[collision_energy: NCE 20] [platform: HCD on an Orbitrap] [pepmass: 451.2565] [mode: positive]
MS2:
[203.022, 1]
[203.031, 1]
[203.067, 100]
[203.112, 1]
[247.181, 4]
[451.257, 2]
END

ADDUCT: [M+H]+
NEUTRAL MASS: 450.2483
CANDIDATE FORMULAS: C20H39FN4O2S2 (-1.4 ppm), C28H32F2N2O (+2.1 ppm), C19H39Cl2F3N4 (-2.6 ppm), C22H35ClN6O2 (-4.0 ppm), C15H34F4N8OS (-4.5 ppm); 58 CHNOPSFCl formulas within 5 ppm
FORMULA: C28H32F2N2O
FRAGMENTS: 247.181 C15H23N2O+, 203.067 C13H9F2+
CLASS: Diphenylmethanes
SMILES: Fc1ccc(C(OCCN2CCN(CCCc3ccccc3)CC2)c2ccc(F)cc2)cc1
NAME: Vanoxerine
